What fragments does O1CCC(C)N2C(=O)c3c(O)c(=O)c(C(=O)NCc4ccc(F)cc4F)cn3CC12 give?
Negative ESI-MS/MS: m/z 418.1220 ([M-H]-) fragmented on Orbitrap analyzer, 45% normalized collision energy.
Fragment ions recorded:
above 30% of base peak: 177.030, 305.036, 346.063. 5-30%: 110.024, 176.023, 249.086, 277.042, 279.058, 317.060, 345.056, 418.120.
